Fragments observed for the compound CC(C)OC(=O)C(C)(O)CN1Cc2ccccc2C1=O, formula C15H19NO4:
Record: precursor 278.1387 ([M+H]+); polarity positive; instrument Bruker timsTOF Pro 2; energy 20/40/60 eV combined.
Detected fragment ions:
[[190.087,100] (C11H12NO2+);[236.092,24] (C12H14NO4+);[146.061,16] (C9H8NO+);[172.077,12] (C11H10NO+);[134.061,12] (C8H8NO+);[91.055,8] (C7H7+);[118.066,8] (C8H8N+);[119.050,5] (C8H7O+);[148.076,5] (C9H10NO+);[118.042,5] (C8H6O+);[132.045,5] (C8H6NO+);[130.066,5] (C9H8N+);[116.050,4] (C8H6N+);[103.055,3] (C8H7+)]
